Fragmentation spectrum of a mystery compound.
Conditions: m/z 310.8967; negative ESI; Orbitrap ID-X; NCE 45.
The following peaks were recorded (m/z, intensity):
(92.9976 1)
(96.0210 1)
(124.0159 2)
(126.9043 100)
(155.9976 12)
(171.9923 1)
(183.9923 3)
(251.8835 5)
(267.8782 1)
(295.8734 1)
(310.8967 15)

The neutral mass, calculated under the [M-H]- assumption, is 310.8967 + 1.0073 = 311.9040 Da.
The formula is C8H6ClIO3 (-3.3 ppm, RDBE 5).
Main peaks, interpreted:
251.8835 C6H2ClIO-, loss of C2H3O2
183.9923 C8H5ClO3-, loss of an iodine radical (I)
155.9976 C7H5ClO2-, loss of CIO
126.9043 I-, loss of C8H5ClO3; iodide
Cleaved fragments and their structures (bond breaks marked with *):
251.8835 *c1cc(Cl)c(O)c(I)c1
183.9923 *c1cc(C(=O)OC)cc(Cl)c1O
155.9976 *C(=O)c1cc(*)c(O)c(Cl)c1
Identity: methyl 3-chloro-4-hydroxy-5-iodobenzoate, C8H6ClIO3, structure COC(=O)c1cc(Cl)c(O)c(I)c1.
